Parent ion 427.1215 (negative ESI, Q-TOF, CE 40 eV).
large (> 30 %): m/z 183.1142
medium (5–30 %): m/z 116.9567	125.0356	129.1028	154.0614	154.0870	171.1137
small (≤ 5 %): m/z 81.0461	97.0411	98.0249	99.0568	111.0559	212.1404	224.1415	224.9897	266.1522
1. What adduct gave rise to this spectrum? [M-H]-
2. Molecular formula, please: C18H25ClN4O4S
3. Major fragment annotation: 183.1142 C9H15N2O2-, 125.0356 C5H5N2O2-, 116.9567 C4H2ClS-
4. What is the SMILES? CC(=O)NC(C(=O)N1CC(CNC(=O)c2cc(Cl)cs2)(C(N)=O)C1)C(C)(C)C
